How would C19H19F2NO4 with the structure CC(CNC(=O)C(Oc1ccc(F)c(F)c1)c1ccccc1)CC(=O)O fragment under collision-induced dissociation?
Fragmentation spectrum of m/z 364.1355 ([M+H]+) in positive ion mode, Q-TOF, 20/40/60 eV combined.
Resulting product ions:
intense, over 30%: 206.118. moderate, 5 to 30%: 83.050, 91.055, 101.061, 106.066, 145.102, 188.108, 234.112. faint, up to 5%: 171.061, 216.102, 219.060, 219.065.
Collision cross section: 184.8
